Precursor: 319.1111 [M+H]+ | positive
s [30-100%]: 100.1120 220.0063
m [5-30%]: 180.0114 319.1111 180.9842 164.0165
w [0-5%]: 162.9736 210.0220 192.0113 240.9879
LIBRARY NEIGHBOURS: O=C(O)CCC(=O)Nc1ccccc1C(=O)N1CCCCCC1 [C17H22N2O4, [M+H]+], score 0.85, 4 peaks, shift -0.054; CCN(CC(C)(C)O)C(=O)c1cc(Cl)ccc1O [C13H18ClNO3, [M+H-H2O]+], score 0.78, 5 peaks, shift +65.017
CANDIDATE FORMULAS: C16H18N2O3S (0.0 ppm), C15H20ClFO4 (+1.3 ppm), C14H20FO5P (+1.8 ppm), C12H21ClF2O5 (-2.3 ppm); 33 CHNOPSFCl formulas within 5 ppm
FORMULA: C16H18N2O3S
FRAGMENTS: 220.0063 C10H6NO3S+, 180.0114 C8H6NO2S+, 164.0165 C8H6NOS+, 100.1120 C6H14N+
SMILES: CC1CCCCN1C(=O)Cn1c(=O)sc2ccccc2c1=O
INSTRUMENT: Orbitrap ID-X
COLLISION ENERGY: 20% (normalized)
